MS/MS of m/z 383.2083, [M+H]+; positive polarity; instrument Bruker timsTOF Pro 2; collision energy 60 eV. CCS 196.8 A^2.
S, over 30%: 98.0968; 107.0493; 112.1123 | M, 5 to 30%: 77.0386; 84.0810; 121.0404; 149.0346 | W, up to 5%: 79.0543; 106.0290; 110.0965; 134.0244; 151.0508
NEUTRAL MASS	382.2005
FORMULA	C21H26N4O3
FRAGMENTS	112.1123 C7H14N+, 107.0493 C7H7O+, 98.0968 C6H12N+
GROUPS	amide; phenol; tertiary amine; benzene ring; pyridine; pyrrolidine
SMILES	CCN1CCCC1CN(Cc1ccc(O)cc1)C(=O)c1ccc(C(N)=O)nc1
NAME	N5-[(1-ethylpyrrolidin-2-yl)methyl]-N5-[(4-hydroxyphenyl)methyl]pyridine-2,5-dicarboxamide
